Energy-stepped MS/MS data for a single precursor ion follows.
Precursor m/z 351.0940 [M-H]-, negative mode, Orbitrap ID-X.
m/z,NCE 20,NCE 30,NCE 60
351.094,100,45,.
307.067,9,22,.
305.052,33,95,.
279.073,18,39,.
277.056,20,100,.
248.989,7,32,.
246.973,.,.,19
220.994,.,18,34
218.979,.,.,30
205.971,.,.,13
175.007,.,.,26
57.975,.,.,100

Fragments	307.067 C13H15N4OS2-; 305.052 C13H13N4OS2-; 248.989 C9H5N4OS2-; 246.973 C9H3N4OS2-; 218.979 C8H3N4S2-
Formula	C15H20N4O2S2
Smiles	CCCCN1CNc2c(C(=O)OCC)sc3nc(SC)nc1c23
Name	ethyl 5-butyl-7-(methylsulfanyl)-4,5-dihydro-3H-1-thia-3,5,6,8-tetraazaacenaphthylene-2-carboxylate
